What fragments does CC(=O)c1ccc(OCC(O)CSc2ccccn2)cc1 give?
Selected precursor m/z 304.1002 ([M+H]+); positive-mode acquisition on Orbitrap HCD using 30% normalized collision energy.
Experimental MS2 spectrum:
5-30%:
131.0491 / 133.0643 / 136.0213 / 151.0446 / 175.0753 / 244.0790 / 304.1004
30-100%:
43.0178 / 112.0213 / 150.0370 / 168.0476 / 286.0897
